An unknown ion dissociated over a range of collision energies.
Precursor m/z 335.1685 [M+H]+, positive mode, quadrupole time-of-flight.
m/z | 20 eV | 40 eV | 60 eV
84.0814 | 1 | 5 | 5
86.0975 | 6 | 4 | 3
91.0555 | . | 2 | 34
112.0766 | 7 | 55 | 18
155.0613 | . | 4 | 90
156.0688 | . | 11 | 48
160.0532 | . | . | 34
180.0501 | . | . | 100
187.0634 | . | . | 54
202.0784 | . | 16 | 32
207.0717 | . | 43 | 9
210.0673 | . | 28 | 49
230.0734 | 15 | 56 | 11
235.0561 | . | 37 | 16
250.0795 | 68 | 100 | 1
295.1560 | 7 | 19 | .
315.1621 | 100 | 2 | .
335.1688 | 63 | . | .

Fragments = 315.1621 C17H20FN4O+; 295.1560 C17H19N4O+; 250.0795 C12H10F2N3O+; 230.0734 C12H9FN3O+; 210.0673 C12H8N3O+; 207.0717 C11H9F2N2+; 112.0766 C6H10NO+
Formula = C17H20F2N4O
Name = N-[5-(difluoromethyl)-1-(2-methylphenyl)-1H-pyrazol-4-yl]piperidine-1-carboxamide
Smiles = Cc1ccccc1-n1ncc(NC(=O)N2CCCCC2)c1C(F)F
